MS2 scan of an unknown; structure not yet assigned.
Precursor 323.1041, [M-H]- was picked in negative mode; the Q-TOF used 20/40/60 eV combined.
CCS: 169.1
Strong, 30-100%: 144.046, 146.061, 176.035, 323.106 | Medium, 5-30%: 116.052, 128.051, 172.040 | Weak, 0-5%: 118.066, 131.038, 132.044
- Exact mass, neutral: 324.1110
- Can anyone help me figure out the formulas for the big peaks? 176.035 C9H6NO3-; 172.040 C10H6NO2-; 146.061 C9H8NO-; 144.046 C9H6NO-; 132.044 C8H6NO-; 128.051 C9H6N-; 116.052 C8H6N-
- m/z 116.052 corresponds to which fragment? C8H6N-
- What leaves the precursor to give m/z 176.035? C9H9NO
- Predicted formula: C18H16N2O4
- Functional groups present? carboxylic acid; amide; lactam; benzene ring
- Suggested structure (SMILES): O=C1CC(C(=O)NCc2ccc(C(=O)O)cc2)c2ccccc2N1
